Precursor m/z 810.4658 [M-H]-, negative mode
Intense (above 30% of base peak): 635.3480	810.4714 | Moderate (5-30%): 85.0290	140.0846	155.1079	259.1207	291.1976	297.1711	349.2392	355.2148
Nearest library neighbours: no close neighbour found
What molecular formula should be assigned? C43H65N5O10
Which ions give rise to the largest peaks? 259.1207 C13H15N4O2-, 140.0846 C8H12O2-, 85.0290 C4H5O2-
Elucidated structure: C1C(C)C(=O)C(C)C2N(CCCCn3cnc(-c4cccnc4)c3)C(=O)OC2(C)C(CC)OC(=O)C(C)C(=O)C(C)C(OC2OC(C)CC(N(C)C)C2O)C1(C)OC
State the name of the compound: Telithromycin
Which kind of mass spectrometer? Orbitrap ID-X
Which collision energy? NCE 20
